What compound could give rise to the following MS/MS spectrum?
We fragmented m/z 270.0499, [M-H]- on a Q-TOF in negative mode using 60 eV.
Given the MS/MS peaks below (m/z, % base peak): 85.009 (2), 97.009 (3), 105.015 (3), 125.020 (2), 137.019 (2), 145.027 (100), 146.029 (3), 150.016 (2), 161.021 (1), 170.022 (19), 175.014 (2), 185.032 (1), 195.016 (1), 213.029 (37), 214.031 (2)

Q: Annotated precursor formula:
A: C11H7F3N3O2-
Q: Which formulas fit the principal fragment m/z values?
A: 170.022 C8H3F3N-, 145.027 C7H4F3-
Q: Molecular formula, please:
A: C11H8F3N3O2
Q: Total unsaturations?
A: 8
Q: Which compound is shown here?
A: N-(3-methyl-1,2,4-oxadiazol-5-yl)-3-(trifluoromethyl)benzamide
Q: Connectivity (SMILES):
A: Cc1noc(NC(=O)c2cccc(C(F)(F)F)c2)n1
